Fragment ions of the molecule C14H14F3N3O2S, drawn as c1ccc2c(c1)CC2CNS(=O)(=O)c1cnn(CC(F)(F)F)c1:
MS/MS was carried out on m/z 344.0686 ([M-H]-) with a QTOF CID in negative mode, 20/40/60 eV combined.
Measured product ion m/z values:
Ion m/z | 77.9654 | 88.0067 | 108.0130 | 109.0208 | 128.0192 | 129.0275 | 130.0660 | 148.0253 | 149.0335 | 212.9949 | 228.0059 | 324.0626 | 344.0683
Rel. Int. | 3.2 | 7.3 | 5.0 | 8.5 | 7.4 | 8.6 | 2.4 | 7.9 | 37.2 | 8.9 | 12.7 | 2.9 | 100.0
ann | NO2S- | - | C2H6NO2S- | C5H2FN2- | - | C5H3F2N2- | C9H8N- | - | C5H4F3N2- | C5H4F3N2O2S- | C5H5F3N3O2S- | C14H12F2N3O2S- | C14H13F3N3O2S-
Collision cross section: 178.0
